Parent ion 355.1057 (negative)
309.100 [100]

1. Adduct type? [M+HCOO]-
2. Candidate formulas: C11H17F3N4OS (-0.1 ppm), C13H21ClF2N2S (-2.3 ppm), C15H19ClN2O3 (-3.0 ppm); 22 CHNOPSFCl formulas within 5 ppm
3. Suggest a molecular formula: C11H17F3N4OS
4. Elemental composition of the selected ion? C12H18F3N4O3S-
5. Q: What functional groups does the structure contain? tertiary amine; morpholine; trifluoromethyl
6. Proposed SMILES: CC1(C)CN(CCNc2nc(C(F)(F)F)ns2)CCO1
7. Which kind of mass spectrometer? Orbitrap ID-X
8. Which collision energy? NCE 20
